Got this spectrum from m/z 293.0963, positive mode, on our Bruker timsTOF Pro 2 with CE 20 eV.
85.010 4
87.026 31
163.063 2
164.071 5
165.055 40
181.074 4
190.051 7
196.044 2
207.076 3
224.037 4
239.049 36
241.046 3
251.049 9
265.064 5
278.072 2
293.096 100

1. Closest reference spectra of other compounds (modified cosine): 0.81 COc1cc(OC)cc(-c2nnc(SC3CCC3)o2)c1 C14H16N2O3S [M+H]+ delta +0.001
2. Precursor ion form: [M+H]+
3. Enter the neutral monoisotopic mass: 292.0882
4. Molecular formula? C14H16N2O3S
5. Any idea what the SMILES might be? C=CCCSc1nnc(-c2ccc(OC)c(OC)c2)o1
